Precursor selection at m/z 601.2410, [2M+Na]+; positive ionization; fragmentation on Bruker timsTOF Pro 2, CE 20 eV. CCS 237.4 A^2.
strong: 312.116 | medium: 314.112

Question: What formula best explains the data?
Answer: C15H19N3OS
